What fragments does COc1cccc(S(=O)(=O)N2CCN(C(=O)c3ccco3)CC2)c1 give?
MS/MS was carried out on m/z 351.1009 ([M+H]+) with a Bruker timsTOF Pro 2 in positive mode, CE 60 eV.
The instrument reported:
strong (>30%): 95.0136
medium (5-30%): 68.0499 77.0390 92.0263
weak (<5%): 107.0500
